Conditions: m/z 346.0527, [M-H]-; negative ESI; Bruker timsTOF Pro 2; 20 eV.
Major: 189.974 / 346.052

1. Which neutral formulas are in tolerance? C13H10FN7O2S (-0.3 ppm), C14H18ClNO5S (+1.6 ppm), C18H7F2N5O (-5.4 ppm), C18H10ClN5O (+7.5 ppm); 104 CHNOPSFCl formulas within 10 ppm
2. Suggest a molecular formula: C14H18ClNO5S
3. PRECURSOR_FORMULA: C14H17ClNO5S-
4. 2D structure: O=C(O)C(CNS(=O)(=O)c1ccc(Cl)cc1)C1CCOCC1
